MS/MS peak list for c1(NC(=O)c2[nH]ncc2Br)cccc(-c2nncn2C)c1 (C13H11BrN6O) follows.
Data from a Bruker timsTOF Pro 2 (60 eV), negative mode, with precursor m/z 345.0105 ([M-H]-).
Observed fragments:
M/Z	rel. int.	label
78.9187	100	Br-
117.9295	29
144.9406	13	C3H2BrN2-
